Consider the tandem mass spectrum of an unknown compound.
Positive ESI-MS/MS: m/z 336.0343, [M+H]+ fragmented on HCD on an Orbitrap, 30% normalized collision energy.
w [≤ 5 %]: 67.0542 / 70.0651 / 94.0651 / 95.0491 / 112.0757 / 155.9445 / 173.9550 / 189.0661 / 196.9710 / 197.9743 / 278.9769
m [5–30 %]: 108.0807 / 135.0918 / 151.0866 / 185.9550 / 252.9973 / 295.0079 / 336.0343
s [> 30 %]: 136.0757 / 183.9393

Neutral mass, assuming [M+H]+: 336.0343 - 1.0073 = 335.0270 Da.
Allowing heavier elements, C14H14BrN3O2 fits at +0.3 ppm (RDBE 9).
Annotated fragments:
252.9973 C10H10BrN2O+, loss of C4H5NO
185.9550 C6H5BrNO+, loss of C8H10N2O
183.9393 C6H3BrNO+, loss of C8H12N2O
151.0866 C8H11N2O+, loss of C6H4BrNO
136.0757 C8H10NO+, loss of C6H5BrN2O
135.0918 C8H11N2+, loss of C6H4BrNO2
108.0807 C7H10N+, loss of C7H5BrN2O2
Candidate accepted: Cc1cc(C2CCCN2C(=O)c2cncc(Br)c2)on1, C14H14BrN3O2.
